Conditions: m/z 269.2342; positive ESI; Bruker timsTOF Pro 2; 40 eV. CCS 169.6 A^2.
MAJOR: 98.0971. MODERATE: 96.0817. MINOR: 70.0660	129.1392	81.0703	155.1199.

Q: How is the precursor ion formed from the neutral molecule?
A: [M+H]+
Q: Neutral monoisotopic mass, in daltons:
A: 268.2263
Q: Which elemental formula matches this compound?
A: C14H28N4O
Q: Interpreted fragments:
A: 129.1392 C7H17N2+; 98.0971 C6H12N+; 96.0817 C6H10N+; 70.0660 C4H8N+
Q: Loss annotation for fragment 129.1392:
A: C7H12N2O
Q: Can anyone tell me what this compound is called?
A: 1-[3-(aminomethyl)cyclopentyl]-3-methyl-3-[(1-methylpyrrolidin-2-yl)methyl]urea
Q: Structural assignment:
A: C1C(CN)CCC1NC(=O)N(C)CC1CCCN1C
